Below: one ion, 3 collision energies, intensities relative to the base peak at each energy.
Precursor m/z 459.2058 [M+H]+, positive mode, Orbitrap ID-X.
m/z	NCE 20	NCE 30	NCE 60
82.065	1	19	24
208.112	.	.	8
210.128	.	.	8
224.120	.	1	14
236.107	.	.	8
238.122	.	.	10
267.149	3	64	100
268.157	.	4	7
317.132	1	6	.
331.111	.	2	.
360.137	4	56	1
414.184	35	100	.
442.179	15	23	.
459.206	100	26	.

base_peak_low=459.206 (C23H31N4O4S+); base_peak_high=267.149 (C17H19N2O+)
Question: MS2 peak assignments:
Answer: 442.179 C23H28N3O4S+; 414.184 C22H28N3O3S+; 360.137 C18H22N3O3S+; 267.149 C17H19N2O+; 238.122 C16H16NO+; 82.065 C5H8N+
Question: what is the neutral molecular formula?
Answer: C23H30N4O4S
Question: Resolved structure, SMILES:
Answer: CCc1ccc(-c2nn(C)c(=O)c3c2CCCC3)cc1S(=O)(=O)N1CCC(C(N)=O)CC1
